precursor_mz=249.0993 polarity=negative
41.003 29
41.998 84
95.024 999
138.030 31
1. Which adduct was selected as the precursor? [M-H]-
2. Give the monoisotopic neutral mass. 250.1066
3. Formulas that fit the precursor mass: C11H14N4O3 (-0.1 ppm), C11H22O2S2 (+1.8 ppm), C6H15ClN8O (+3.4 ppm); 5 CHNOPSFCl formulas within 5 ppm
4. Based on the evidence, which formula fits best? C11H14N4O3
5. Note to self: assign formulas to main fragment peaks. 95.024 C4H3N2O-, 41.998 CNO-
6. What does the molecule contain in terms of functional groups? amide; lactam; pyrimidine
7. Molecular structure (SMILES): CN1CCC(CNC(=O)c2cc(=O)[nH]cn2)C1=O
8. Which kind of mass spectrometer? Orbitrap ID-X
9. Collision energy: NCE 60
